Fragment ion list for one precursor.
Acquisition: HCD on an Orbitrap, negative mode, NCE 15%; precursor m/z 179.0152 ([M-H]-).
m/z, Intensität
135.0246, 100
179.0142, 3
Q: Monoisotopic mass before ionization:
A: 180.0223
Q: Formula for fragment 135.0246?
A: C8H4FO-
Q: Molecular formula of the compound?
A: C9H5FO3
Q: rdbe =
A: 7
Q: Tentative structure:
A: O=C(O)c1cc2cccc(F)c2o1
Q: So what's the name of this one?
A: 7-Fluorobenzofuran-2-carboxylic acid
